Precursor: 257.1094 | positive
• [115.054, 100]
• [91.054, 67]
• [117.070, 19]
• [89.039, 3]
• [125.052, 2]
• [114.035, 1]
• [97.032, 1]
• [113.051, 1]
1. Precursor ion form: [M+H]+
2. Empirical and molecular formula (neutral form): C15H13FN2O
3. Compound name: N-(3-fluoropyridin-4-yl)-1-phenylcyclopropane-1-carboxamide
4. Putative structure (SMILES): c1cncc(F)c1NC(=O)C1(c2ccccc2)CC1
5. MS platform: Bruker timsTOF Pro 2
6. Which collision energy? 60 eV
7. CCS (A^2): 159.4
